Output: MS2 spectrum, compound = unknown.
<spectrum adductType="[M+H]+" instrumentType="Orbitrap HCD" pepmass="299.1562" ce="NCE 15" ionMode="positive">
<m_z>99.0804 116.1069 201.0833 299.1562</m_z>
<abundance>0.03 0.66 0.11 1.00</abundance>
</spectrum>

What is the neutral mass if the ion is [M+H]+? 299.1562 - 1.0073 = 298.1489 Da.
Considering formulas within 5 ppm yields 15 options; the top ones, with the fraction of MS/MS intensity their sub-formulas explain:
C9H22N4O7 +0.2 ppm, 100%
C15H20F2N2O2 -1.2 ppm, 100%
C10H26N4O2S2 -2.7 ppm, 100%
C10H18N8O3 -4.2 ppm, 100%
Peak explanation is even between C15H20F2N2O2 and C9H22N4O7. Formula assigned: C15H20F2N2O2 (-1.2 ppm, RDBE 6).
Peak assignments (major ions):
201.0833 C9H11F2N2O+, loss of C6H10O
116.1069 C6H14NO+, loss of C9H7F2NO
Parts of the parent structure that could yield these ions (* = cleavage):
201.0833 *NC(=O)NCc1ccc(C(F)F)cc1
116.1069 *NC1CCOC1(C)C
Taken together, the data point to CC1(C)OCCC1NC(=O)NCc1ccc(C(F)F)cc1 (C15H20F2N2O2).
